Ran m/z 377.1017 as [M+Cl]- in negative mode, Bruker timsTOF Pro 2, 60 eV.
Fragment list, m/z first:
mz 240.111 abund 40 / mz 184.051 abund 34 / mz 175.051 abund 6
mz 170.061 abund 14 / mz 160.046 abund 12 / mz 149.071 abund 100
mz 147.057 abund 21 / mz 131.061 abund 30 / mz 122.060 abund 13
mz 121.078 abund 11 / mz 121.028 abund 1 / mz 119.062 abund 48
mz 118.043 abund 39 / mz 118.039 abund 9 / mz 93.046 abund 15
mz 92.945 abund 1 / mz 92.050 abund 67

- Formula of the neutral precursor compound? C17H18N4O4
- Molecular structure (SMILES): O=C(O)CNC(=O)c1ccc(NC(=O)c2cnn3c2CCCC3)cc1
- Title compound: 2-[(4-{4H,5H,6H,7H-pyrazolo[1,5-a]pyridine-3-amido}phenyl)formamido]acetic acid
